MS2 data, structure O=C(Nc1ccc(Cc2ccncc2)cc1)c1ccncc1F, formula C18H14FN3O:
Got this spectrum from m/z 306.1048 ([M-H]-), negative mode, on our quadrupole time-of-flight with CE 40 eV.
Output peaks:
S [>30%]: 96.026 [C5H3FN-]
M [5-30%]: 76.019 [C5H2N-], 209.072 [C13H9N2O-]
Ion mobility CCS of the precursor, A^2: 178.8
